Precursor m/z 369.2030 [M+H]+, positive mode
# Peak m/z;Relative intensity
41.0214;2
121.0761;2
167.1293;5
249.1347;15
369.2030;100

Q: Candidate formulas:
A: C16H28ClF3N4 (+0.7 ppm), C19H24N6O2 (-1.0 ppm), C17H37O2PS2 (-4.2 ppm), C18H28F4O3 (-4.7 ppm); 30 CHNOPSFCl formulas within 5 ppm
Q: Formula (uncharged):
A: C19H24N6O2
Q: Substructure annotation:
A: amide, lactam, pyridine, piperazine, imidazole
Q: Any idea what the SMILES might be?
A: C1(=O)CC(C(=O)N2CCN(c3nccn3C)CC2)C(c2cccnc2)N1C
Q: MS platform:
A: Orbitrap ID-X
Q: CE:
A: 20% (normalized)
